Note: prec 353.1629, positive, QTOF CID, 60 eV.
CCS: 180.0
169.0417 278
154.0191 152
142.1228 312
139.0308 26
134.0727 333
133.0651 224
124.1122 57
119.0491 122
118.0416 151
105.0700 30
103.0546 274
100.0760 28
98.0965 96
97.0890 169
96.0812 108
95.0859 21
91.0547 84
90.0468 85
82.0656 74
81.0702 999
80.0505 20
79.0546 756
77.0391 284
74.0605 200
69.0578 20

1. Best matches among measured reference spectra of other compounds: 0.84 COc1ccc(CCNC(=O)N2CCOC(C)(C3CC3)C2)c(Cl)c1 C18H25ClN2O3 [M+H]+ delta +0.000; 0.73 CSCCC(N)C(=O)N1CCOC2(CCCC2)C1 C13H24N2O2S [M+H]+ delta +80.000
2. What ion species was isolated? [M+H]+
3. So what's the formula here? C18H25ClN2O3
4. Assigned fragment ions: 169.0417 C9H10ClO+, 142.1228 C8H16NO+, 81.0702 C6H9+, 79.0546 C6H7+, 77.0391 C6H5+
5. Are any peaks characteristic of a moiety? 77.0391 = phenyl
6. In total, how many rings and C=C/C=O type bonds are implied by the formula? 7
7. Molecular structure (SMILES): C1N(C(=O)NCCc2ccc(OC)cc2Cl)CCOC12CCCC2
8. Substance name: N-[2-(2-chloro-4-methoxyphenyl)ethyl]-6-oxa-9-azaspiro[4.5]decane-9-carboxamide
